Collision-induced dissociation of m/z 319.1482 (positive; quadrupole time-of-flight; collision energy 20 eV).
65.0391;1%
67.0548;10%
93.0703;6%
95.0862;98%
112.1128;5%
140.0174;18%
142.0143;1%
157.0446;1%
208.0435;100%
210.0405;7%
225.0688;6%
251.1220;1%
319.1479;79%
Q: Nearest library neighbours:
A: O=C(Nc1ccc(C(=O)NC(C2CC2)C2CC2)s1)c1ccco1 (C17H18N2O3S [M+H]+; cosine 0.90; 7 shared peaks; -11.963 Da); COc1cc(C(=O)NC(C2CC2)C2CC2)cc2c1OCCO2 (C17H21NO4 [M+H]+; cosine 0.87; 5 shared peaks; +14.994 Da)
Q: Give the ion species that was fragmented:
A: [M+H]+
Q: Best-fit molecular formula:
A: C17H22N2O2S
Q: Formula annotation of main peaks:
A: 208.0435 C10H10NO2S+; 140.0174 C6H6NOS+; 95.0862 C7H11+; 93.0703 C7H9+; 67.0548 C5H7+
Q: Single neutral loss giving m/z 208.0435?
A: C7H13N
Q: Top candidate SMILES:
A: Cc1cc(NC(=O)C2CC2)sc1C(=O)NC(C1CC1)C1CC1
